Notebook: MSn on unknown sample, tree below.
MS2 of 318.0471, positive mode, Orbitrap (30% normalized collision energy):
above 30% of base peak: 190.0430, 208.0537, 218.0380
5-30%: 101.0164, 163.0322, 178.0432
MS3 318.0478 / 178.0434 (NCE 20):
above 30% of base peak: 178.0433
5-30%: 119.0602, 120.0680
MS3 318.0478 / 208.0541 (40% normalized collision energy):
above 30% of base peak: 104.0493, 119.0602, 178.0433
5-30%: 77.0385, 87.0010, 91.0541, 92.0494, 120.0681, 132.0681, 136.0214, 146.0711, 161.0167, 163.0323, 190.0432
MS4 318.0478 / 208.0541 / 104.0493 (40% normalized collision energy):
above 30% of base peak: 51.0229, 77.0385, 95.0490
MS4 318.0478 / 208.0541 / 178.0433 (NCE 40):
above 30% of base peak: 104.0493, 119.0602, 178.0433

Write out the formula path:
C13H12N5OS2+, minus C5H4N2OS gives C8H8N3S+
- How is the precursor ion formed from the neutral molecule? [M+H]+
- Formula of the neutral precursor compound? C13H11N5OS2
- Deduced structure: O=C(CSc1ncn(-c2ccccc2)n1)Nc1nccs1
